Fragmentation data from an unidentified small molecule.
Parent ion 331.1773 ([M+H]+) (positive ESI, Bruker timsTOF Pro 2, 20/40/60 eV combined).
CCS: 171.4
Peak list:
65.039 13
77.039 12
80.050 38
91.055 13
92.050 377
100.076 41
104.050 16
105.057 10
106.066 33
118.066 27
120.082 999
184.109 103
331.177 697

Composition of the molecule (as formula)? C17H22N4O3. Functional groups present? amide, pyridine, morpholine. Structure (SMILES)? Cc1nnc(C2CN(C(=O)C(C)(C)c3cccnc3)CC(C)O2)o1.
